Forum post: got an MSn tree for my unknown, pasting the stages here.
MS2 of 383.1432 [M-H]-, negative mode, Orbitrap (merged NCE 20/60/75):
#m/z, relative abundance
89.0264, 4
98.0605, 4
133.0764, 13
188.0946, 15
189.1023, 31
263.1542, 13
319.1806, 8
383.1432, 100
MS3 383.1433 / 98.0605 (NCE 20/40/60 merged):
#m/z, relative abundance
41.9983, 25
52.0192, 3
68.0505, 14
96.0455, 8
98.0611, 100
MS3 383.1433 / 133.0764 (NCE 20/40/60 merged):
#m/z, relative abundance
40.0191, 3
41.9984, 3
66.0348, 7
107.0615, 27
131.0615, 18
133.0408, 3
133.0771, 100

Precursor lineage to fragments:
C21H23N2O3S-, minus C16H15NO2S gives C5H8NO-
C21H23N2O3S-, minus C13H14O3S gives C8H9N2-
Formula	C21H24N2O3S
Smiles	O=C1CCCCN1c1cccc(NS(=O)(=O)c2ccc3c(c2)CCCC3)c1
